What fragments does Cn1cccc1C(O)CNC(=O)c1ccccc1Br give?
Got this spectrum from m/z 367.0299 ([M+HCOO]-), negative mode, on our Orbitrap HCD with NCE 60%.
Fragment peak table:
(41.9980 11%) (44.9977 100%) (78.9182 54%)
